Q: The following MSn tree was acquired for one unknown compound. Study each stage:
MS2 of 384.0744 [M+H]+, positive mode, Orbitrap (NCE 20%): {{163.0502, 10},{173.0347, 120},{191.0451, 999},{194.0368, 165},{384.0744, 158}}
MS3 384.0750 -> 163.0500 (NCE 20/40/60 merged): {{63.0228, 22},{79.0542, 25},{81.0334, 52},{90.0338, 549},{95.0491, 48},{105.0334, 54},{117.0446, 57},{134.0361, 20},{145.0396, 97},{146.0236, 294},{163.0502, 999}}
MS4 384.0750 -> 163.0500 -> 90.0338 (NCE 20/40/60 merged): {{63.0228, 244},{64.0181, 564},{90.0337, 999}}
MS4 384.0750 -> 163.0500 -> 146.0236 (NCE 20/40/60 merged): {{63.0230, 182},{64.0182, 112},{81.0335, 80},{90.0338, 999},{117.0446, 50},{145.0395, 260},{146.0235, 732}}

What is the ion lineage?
C19H15ClN3O4+ -(C11H8ClNO2)-> C8H7N2O2+ -(C2H3NO2)-> C6H4N+
C19H15ClN3O4+ -(C11H8ClNO2)-> C8H7N2O2+ -(H3N)-> C8H4NO2+
Candidate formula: C19H14ClN3O4. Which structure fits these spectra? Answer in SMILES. O=C(OC1CCN(c2ccccc2Cl)C1=O)c1n[nH]c(=O)c2ccccc12.
